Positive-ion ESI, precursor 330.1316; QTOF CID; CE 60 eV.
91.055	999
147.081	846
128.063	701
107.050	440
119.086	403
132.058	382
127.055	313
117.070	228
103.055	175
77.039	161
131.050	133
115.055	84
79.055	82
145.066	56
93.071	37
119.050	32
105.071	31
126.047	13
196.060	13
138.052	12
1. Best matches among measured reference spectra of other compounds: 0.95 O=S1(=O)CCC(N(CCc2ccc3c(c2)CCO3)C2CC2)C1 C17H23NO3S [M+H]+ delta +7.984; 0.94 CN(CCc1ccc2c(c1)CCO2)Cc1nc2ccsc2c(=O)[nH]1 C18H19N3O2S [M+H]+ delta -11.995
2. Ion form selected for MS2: [M+H]+
3. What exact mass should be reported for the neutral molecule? 329.1239
4. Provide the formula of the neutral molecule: C16H18F3NO3
5. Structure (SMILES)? O=C(O)C1CN(CCc2ccc3c(c2)CCO3)CC1C(F)(F)F
